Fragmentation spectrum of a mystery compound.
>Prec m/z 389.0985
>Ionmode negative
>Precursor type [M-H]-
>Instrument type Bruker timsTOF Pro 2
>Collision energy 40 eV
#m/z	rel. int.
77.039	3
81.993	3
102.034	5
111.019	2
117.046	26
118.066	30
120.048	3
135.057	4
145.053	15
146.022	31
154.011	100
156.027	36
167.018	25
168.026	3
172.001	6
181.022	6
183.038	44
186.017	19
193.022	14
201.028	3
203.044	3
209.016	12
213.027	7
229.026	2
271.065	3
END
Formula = C17H13F3N6O2
Smiles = O=C(Cn1nnc(-c2ccccc2)n1)NCC(=O)Nc1ccc(F)c(F)c1F
